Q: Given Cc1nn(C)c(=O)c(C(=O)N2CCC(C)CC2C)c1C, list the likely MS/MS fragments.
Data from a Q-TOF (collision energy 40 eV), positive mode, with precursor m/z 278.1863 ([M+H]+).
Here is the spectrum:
80.0501: 61, 92.0500: 30, 108.0451: 214, 136.0401: 696, 137.0717: 191, 164.0829: 100, 165.0664: 1000
Collision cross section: 161.6
